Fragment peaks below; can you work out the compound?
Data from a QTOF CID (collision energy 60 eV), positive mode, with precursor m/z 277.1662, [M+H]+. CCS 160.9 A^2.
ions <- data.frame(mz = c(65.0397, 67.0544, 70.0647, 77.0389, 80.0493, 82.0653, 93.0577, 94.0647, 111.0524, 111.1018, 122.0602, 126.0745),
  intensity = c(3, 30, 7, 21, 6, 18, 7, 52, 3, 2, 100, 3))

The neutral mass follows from [M+H]+ as 277.1662 - 1.0073 = 276.1589 Da.
9 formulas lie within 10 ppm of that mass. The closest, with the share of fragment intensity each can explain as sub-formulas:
C14H20N4O2 +1.1 ppm, 97%
C9H21ClN8 +4.2 ppm, 90%
C12H19F3N4 +9.9 ppm, 97%
Fragment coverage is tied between C14H20N4O2 and C12H19F3N4; the assignment is C14H20N4O2 (+1.1 ppm, RDBE 7).
Here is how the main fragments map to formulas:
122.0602 C7H8NO+, loss of C7H13N3O
94.0647 C6H8N+, loss of C8H13N3O2
93.0577 C6H7N+, loss of C8H14N3O2
82.0653 C5H8N+, loss of C9H13N3O2
77.0389 C6H5+, loss of C8H16N4O2
70.0647 C4H8N+, loss of C10H13N3O2
67.0544 C5H7+, loss of C9H14N4O2
Substructures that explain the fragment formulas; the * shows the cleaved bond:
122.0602 *C(=O)c1[nH]c(C)cc1C
94.0647 *c1[nH]c(C)cc1C
93.0577 *c1[nH]c(C)cc1C
So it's Cc1cc(C)c(C(=O)N2CCC3C(C2)NC(=O)N3C)[nH]1, which fits C14H20N4O2.
